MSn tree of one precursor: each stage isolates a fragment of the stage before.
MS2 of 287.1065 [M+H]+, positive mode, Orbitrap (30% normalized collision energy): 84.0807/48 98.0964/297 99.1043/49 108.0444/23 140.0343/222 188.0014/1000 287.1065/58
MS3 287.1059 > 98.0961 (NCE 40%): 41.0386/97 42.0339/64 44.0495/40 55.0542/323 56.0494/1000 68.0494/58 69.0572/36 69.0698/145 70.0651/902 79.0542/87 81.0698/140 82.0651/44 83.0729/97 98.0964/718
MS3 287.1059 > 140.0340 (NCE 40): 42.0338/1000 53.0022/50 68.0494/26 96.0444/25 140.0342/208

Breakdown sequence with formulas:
C12H19N2O4S+ -(C6H7NO4S)-> C6H12N+
Proposed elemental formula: C12H18N2O4S. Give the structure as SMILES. C1(C)CCCN(S(=O)(=O)c2cc(C(=O)O)n(C)c2)C1. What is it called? 1-METHYL-4-[(3-METHYLPIPERIDIN-1-YL)SULFONYL]-1H-PYRROLE-2-CARBOXYLIC ACID.
